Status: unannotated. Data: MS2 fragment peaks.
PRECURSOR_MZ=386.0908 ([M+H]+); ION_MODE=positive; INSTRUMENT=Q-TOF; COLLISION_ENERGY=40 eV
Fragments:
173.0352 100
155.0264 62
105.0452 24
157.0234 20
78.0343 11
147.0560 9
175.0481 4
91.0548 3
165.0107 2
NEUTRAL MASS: 385.0829
FRAGMENTS: 173.0352 C9H5N2O2+; 155.0264 C8H8ClO+; 147.0560 C8H7N2O+
FORMULA: C19H16ClN3O4
RDBE: 13
GROUPS: ester, amide, methoxy, benzene ring, pyridine, pyrimidine, aryl chloride
SMILES: COC(=O)CC(NC(=O)c1cnc2ccccn2c1=O)c1ccc(Cl)cc1
